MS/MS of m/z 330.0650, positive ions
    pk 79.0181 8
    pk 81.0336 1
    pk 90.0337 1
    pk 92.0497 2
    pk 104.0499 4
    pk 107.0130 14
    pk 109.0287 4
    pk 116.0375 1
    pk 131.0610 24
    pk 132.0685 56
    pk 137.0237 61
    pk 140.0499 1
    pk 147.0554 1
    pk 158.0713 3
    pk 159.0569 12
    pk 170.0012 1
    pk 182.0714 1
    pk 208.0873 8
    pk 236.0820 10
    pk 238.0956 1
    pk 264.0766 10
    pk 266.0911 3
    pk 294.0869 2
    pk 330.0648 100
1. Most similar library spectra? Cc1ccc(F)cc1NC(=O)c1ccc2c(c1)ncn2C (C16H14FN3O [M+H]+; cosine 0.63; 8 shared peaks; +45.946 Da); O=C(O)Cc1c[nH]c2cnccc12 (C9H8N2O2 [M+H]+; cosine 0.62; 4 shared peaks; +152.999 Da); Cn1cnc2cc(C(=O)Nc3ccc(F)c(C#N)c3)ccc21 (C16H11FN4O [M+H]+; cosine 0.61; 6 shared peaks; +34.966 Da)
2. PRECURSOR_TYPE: [M+H]+
3. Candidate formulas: C10H16FNO8S (-1.0 ppm), C16H12ClN3O3 (+3.1 ppm), C12H10F3N5OS (+5.8 ppm); 82 CHNOPSFCl formulas within 10 ppm
4. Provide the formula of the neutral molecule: C16H12ClN3O3
5. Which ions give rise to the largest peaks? 132.0685 C8H8N2+; 131.0610 C8H7N2+; 107.0130 C6H3O2+
6. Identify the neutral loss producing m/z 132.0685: C8H5ClNO3
7. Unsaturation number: 12
8. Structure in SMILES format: Cn1cnc2cc(C(=O)Nc3cc4c(cc3Cl)OCO4)ccc21
9. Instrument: Bruker timsTOF Pro 2
10. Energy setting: 20/40/60 eV combined
11. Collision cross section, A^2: 182.0
